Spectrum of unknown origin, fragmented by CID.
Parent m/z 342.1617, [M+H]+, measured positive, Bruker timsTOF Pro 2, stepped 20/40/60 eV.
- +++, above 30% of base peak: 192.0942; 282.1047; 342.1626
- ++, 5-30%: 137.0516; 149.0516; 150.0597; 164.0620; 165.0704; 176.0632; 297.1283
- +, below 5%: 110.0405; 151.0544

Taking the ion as [M+H]+, the neutral mass is 342.1617 - 1.0073 = 341.1544 Da.
Searched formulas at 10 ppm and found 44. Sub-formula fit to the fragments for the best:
C20H24NO2P -0.1 ppm, 91%
C19H20FN3O2 +1.4 ppm, 100%
C12H17F2N9O +5.9 ppm, 100%
C15H16FN9 +9.2 ppm, 100%
Fragment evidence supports C19H20FN3O2 and C15H16FN9 equally; accepted formula C19H20FN3O2 at +1.4 ppm with RDBE 11.
How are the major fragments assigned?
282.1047 C16H13FN3O+, loss of C3H8O
192.0942 C10H11FN3+, loss of C9H10O2
176.0632 C9H7FN3+, loss of C10H14O2
164.0620 C8H7FN3+, loss of C11H14O2
150.0597 C8H7FN2+, loss of C11H14NO2
Each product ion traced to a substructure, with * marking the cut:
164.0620 *N(*)c1nc2ccc(F)cc2n1C
150.0597 *c1nc2ccc(F)cc2n1C
The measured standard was 6-fluoro-2-[2-(4-methoxyphenyl)morpholin-4-yl]-1-methyl-1H-1,3-benzodiazole (C19H20FN3O2), SMILES COc1ccc(C2CN(c3nc4ccc(F)cc4n3C)CCO2)cc1.
